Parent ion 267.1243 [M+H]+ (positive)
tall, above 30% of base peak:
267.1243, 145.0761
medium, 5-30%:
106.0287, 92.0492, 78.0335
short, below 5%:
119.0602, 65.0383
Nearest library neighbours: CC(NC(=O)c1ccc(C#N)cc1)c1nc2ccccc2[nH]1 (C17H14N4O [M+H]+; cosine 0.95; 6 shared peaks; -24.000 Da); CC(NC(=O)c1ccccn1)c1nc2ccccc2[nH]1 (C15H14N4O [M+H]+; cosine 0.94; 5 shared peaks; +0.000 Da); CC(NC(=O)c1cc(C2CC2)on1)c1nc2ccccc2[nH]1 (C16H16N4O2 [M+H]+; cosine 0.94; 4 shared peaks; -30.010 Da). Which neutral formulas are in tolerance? C7H16ClFN8 (-0.1 ppm), C15H14N4O (+1.0 ppm), C11H19FO6 (+1.7 ppm), C15H22S2 (+2.7 ppm), C12H15FN4O2 (-3.3 ppm); 8 CHNOPSFCl formulas within 5 ppm. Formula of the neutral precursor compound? C15H14N4O. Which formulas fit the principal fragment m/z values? 145.0761 C9H9N2+; 119.0602 C7H7N2+; 106.0287 C6H4NO+; 78.0335 C5H4N+. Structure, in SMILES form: CC(NC(=O)c1cccnc1)c1nc2ccccc2[nH]1. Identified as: N-[1-(1H-benzimidazol-2-yl)ethyl]pyridine-3-carboxamide. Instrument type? Orbitrap ID-X. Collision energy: stepped or merged NCE 20/30/60.
